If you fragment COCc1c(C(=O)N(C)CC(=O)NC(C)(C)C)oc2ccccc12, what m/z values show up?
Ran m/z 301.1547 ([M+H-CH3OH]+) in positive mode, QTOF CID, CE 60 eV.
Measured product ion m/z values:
m/z & I(rel) & ion \\
77.039 & 57 & C6H5+ \\
91.055 & 35 & C7H7+ \\
101.039 & 8 & C8H5+ \\
102.047 & 33 & C8H6+ \\
103.055 & 100 & C8H7+ \\
115.055 & 17 & C9H7+ \\
119.050 & 18 & C8H7O+ \\
127.054 & 4 &  \\
129.034 & 4 & C9H5O+ \\
130.041 & 7 & C9H6O+ \\
131.050 & 58 & C9H7O+ \\
146.061 & 30 & C9H8NO+ \\
156.046 & 7 & C10H6NO+ \\
159.045 & 48 & C10H7O2+ \\
160.077 & 7 & C10H10NO+ \\
174.056 & 18 & C10H8NO2+ \\
